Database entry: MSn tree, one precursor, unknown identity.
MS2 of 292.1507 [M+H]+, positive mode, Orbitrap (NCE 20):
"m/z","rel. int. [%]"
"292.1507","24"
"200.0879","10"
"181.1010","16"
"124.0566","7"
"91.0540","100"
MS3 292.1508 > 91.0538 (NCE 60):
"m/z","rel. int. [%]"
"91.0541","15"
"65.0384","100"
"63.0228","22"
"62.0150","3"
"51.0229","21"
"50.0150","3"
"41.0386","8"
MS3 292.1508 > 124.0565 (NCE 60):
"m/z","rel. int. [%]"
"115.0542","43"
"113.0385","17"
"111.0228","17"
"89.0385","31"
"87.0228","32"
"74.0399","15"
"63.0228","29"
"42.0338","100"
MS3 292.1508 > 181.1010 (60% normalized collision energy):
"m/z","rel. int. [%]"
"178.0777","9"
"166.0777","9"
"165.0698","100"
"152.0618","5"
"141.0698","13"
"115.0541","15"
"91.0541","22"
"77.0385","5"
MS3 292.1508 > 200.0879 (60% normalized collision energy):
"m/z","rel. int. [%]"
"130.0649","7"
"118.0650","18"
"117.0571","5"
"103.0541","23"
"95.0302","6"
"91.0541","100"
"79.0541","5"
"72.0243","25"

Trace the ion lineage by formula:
C17H20F2NO+ -(C10H13F2NO)-> C7H7+
C17H20F2NO+ -(C13H12)-> C4H8F2NO+
C17H20F2NO+ -(C3H7F2NO)-> C14H13+
C17H20F2NO+ -(C7H8)-> C10H12F2NO+
Q: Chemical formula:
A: C17H19F2NO
Q: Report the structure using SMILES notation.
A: OCC(F)(F)CN(Cc1ccccc1)Cc1ccccc1
